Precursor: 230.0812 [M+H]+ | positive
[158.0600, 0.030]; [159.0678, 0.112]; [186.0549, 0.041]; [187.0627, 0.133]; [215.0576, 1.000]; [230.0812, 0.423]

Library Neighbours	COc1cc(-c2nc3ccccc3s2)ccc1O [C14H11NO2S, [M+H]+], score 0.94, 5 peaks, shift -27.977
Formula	C13H11NO3
Precursor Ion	C13H12NO3+
Fragments	215.0576 C12H9NO3+, 187.0627 C11H9NO2+, 186.0549 C11H8NO2+
Smiles	COc1ccc2c(OC)c3ccoc3nc2c1
Name	Evolitrine
Instrument	Orbitrap ID-X
Collision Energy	NCE 45
